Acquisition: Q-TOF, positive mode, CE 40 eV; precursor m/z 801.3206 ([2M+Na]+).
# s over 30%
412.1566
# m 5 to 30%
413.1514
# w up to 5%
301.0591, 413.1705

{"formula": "C19H21F2N5O2", "precursor_ion": "C38H42F4N10NaO4+"}
